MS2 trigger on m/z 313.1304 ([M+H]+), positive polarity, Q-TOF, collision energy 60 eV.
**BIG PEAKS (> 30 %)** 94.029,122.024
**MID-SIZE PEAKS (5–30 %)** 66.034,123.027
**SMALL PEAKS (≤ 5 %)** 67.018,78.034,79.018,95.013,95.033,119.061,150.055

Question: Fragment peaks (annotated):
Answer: 122.024 C6H4NO2+, 94.029 C5H4NO+, 66.034 C4H4N+
Question: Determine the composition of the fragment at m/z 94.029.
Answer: C5H4NO+
Question: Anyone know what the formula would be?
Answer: C16H16N4O3
Question: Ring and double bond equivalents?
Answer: 11
Question: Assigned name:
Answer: 6-ethoxy-N-[3-(furan-2-yl)-1-methyl-1H-pyrazol-5-yl]pyridine-3-carboxamide
Question: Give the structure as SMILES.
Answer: CCOc1ccc(C(=O)Nc2cc(-c3ccco3)nn2C)cn1
